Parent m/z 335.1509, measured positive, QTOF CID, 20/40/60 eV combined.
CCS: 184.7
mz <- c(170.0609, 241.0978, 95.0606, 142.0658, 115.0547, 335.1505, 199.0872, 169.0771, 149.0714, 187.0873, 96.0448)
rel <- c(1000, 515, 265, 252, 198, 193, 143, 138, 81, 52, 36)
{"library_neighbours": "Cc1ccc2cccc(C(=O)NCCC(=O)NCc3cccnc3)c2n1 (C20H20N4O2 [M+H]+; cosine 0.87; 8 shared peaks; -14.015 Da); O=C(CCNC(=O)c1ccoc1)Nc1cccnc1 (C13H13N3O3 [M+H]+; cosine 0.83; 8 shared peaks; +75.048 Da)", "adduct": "[M+H]+", "formula": "C19H18N4O2", "precursor_ion": "C19H19N4O2+", "groups": "amide, benzene ring, pyridine", "smiles": "Cc1ccc2cccc(C(=O)NCCC(=O)Nc3ccncc3)c2n1"}
